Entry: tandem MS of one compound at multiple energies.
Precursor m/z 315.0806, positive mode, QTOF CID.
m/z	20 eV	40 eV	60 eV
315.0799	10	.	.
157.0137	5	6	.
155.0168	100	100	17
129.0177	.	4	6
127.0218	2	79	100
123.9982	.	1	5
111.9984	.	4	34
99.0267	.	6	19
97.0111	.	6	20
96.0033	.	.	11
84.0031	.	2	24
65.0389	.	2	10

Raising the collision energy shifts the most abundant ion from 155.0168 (C7H7O2S+) to 127.0218 (C6H7OS+).
Q: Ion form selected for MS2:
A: [M+H]+
Q: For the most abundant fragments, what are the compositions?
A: 155.0168 C7H7O2S+, 127.0218 C6H7OS+, 111.9984 C5H4OS+, 99.0267 C5H7S+, 97.0111 C5H5S+, 96.0033 C5H4S+, 84.0031 C4H4S+
Q: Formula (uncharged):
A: C16H14N2O3S
Q: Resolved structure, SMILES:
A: COC(=O)c1ccc(Cn2cnc3ccc(C)cc3c2=O)s1
